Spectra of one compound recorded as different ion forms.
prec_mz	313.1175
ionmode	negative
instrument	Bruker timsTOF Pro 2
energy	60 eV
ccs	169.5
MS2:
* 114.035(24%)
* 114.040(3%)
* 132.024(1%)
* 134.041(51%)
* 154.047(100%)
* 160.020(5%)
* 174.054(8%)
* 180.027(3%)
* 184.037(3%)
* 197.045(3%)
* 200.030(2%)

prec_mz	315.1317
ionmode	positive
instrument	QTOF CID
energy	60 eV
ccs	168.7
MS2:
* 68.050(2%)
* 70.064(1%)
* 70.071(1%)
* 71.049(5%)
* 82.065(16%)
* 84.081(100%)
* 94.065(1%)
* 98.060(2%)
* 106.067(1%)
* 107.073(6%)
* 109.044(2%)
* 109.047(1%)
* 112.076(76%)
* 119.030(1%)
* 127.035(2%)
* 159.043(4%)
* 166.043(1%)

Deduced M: 314.1248 from 313.1175 as [M-H]-; 314.1244 from 315.1317 as [M+H]+.
Question: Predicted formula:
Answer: C15H17F3N2O2
Question: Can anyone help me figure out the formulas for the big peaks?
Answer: from the [M+H]+ precursor, 112.076 C6H10NO+, 107.073 C7H9N+, 84.081 C5H10N+, 82.065 C5H8N+, 71.049 C4H7O+
Question: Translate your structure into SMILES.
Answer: Cc1c(NC(=O)C2CCCC(=O)N2C)cccc1C(F)(F)F
